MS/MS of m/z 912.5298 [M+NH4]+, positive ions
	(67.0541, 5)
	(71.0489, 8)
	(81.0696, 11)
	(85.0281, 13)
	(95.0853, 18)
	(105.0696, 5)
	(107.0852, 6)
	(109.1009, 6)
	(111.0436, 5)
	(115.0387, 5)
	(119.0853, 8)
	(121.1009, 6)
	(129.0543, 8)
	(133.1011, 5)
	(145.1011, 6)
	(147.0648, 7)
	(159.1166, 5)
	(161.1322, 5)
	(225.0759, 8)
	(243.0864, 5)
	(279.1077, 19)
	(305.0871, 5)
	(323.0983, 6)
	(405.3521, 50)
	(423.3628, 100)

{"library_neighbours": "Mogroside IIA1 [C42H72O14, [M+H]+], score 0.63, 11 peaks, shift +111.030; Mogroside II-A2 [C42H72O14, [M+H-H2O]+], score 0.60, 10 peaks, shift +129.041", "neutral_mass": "894.4977", "formula": "C47H74O16", "fragments": "423.3628 C30H47O+, 405.3521 C30H45+, 85.0281 C4H5O2+", "class": "Prenol lipids / Terpene glycosides", "name": "challenge-149", "smiles": "CC1OC(OC2C(O)C(C(=O)O)OC(OC3CCC4(C)C(CCC5(C)C4C=CC4=C6CC(C)(C)CC(O)C6(C)CCC45C)C3(C)C)C2OC2OCC(O)C(O)C2O)C(O)C(O)C1O", "instrument": "Orbitrap ID-X", "collision_energy": "NCE 15/20/60 merged"}
